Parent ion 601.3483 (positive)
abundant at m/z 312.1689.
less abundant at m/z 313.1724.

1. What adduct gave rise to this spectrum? [2M+Na]+
2. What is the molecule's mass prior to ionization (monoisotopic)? 289.1790
3. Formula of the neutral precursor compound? C16H23N3O2
4. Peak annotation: 312.1689 C16H23N3NaO2+
5. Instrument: Bruker timsTOF Pro 2
6. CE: 40 eV
7. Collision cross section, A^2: 257.6
